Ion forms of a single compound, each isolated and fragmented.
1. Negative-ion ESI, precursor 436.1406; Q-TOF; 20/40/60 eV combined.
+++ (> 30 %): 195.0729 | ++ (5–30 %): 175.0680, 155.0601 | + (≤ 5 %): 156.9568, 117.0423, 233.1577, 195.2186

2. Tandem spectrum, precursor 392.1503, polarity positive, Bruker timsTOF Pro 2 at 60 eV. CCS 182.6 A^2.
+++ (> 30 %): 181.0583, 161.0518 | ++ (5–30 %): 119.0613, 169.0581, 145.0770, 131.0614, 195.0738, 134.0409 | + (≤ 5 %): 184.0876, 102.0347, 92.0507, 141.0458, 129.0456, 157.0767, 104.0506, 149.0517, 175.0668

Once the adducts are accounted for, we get 391.1424 from 436.1406 as [M+HCOO]-; 391.1430 from 392.1503 as [M+H]+.
1. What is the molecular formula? C19H17F4N5
2. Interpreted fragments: from the [M+HCOO]- precursor, 195.0729 C10H9F2N2-, 175.0680 C10H8FN2-, 155.0601 C10H7N2-
3. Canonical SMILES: CC(NCc1nc2ccccc2n1C(F)F)c1nc2ccccc2n1C(F)F
